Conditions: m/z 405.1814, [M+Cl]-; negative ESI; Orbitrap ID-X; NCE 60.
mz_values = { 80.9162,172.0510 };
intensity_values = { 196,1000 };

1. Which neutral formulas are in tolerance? C11H28ClFN10O (0.0 ppm), C19H26N6O2 (+0.7 ppm), C15H31FN2O7 (+1.3 ppm), C16H27FN6O3 (-2.3 ppm); 26 CHNOPSFCl formulas within 5 ppm
2. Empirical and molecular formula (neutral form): C19H26N6O2
3. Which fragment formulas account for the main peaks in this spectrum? 172.0510 C9H6N3O-
4. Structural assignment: CCN1CCN(C2CCN(C(=O)Nc3ccc(C)c4cn[nH]c34)CC2)C1=O
